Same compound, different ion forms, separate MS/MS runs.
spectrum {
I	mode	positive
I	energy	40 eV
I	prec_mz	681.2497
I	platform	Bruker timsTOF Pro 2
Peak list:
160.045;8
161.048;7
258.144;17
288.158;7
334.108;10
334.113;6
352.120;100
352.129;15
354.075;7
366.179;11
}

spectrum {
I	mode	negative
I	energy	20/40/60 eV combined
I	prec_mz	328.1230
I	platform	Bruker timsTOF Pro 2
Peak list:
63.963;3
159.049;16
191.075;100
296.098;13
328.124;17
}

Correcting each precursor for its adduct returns 329.1302 from 681.2497 as [2M+Na]+; 329.1303 from 328.1230 as [M-H]-.
1. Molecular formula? C15H23NO5S
2. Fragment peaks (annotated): from the [2M+Na]+ precursor, 352.120 C15H23NNaO5S+; 160.045 C6H10NO2S+
3. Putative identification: 2-cyclopentyl-N-[2-hydroxy-6-(hydroxymethyl)phenyl]-2-methoxyethane-1-sulfonamide
4. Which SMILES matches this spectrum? COC(CS(=O)(=O)Nc1c(O)cccc1CO)C1CCCC1
